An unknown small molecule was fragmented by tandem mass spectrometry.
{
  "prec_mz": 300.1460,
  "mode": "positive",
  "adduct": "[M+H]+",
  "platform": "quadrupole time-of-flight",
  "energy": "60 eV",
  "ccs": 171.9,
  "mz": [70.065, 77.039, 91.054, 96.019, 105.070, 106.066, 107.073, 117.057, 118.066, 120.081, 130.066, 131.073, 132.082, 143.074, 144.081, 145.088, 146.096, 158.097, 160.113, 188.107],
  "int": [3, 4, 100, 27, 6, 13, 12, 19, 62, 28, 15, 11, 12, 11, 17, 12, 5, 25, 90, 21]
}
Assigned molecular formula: C15H17N5O2. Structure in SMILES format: Cc1ccc(N2CCCC(NC(=O)c3c[nH]nn3)C2=O)cc1.
